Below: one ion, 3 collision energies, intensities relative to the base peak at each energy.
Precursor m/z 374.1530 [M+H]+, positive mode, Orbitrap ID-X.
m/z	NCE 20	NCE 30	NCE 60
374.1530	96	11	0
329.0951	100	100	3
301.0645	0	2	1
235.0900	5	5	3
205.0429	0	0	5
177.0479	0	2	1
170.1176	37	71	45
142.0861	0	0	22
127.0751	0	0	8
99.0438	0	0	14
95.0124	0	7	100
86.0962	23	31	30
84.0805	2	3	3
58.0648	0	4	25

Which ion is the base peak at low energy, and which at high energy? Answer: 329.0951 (C17H17N2O3S+) and 95.0124 (C5H3O2+), respectively.
- Formula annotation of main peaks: 329.0951 C17H17N2O3S+, 95.0124 C5H3O2+, 86.0962 C5H12N+, 58.0648 C3H8N+
- What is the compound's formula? C19H23N3O3S
- Top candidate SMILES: CCOc1cccc2sc(N(CCCN(C)C)C(=O)c3ccco3)nc12
